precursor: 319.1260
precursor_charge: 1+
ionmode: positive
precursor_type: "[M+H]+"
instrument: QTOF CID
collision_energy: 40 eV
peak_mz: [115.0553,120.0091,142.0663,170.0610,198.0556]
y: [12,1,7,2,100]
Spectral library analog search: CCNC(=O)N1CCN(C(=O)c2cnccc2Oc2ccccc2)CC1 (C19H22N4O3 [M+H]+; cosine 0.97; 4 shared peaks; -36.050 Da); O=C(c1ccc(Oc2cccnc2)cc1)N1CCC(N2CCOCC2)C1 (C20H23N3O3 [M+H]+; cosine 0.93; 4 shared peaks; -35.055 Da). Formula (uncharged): C17H16F2N2O2. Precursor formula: C17H17F2N2O2+. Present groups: amide; benzene ring; pyridine. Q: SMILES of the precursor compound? O=C(c1ccc(-c2ccccc2)[nH]c1=O)N(CC(F)F)C1CC1.
